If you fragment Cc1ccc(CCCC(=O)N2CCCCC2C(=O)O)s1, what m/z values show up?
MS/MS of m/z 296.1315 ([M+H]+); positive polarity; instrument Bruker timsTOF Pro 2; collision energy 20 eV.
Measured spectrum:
30-100%	130.0872	167.0535
5-30%	84.0811	169.0490
0-5%	139.0584	149.0427	296.1309
Collision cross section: 165.4
